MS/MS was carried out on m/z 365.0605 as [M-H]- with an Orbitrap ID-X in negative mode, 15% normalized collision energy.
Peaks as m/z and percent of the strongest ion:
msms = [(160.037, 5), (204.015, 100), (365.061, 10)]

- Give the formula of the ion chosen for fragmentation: C14H16F3N2O2S2-
- Going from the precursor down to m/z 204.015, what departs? C7H6F3N
- Based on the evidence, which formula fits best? C14H17F3N2O2S2
- Anyone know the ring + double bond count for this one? 6
- What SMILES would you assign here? O=C(NCC1(O)CSCCSC1)Nc1ccc(C(F)(F)F)cc1
